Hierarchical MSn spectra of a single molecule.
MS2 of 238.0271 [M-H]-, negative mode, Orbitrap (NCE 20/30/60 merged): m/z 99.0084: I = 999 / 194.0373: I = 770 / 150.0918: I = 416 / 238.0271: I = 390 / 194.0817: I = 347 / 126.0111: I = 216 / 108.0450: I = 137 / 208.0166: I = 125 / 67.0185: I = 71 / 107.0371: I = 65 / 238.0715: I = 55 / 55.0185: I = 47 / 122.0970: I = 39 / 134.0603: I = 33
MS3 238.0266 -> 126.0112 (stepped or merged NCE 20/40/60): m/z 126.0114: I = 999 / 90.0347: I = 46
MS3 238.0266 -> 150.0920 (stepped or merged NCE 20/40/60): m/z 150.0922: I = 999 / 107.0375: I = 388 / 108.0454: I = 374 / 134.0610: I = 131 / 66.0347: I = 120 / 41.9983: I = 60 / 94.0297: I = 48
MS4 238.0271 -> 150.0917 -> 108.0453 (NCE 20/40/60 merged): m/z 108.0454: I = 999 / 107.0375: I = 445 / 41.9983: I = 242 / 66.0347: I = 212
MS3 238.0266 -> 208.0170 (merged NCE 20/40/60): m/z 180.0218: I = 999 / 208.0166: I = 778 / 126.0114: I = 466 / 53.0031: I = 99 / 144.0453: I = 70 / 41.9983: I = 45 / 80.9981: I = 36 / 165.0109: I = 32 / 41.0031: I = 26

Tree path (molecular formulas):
C11H9ClNO3- -(C5H4O3)-> C6H5ClN-
C11H9ClNO3- -(CH2O)-> C10H7ClNO2-
Which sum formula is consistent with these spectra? C11H10ClNO3. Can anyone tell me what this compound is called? 1-(3-chlorophenyl)-5-oxopyrrolidine-3-carboxylic acid. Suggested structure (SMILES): O=C(O)C1CC(=O)N(c2cccc(Cl)c2)C1.
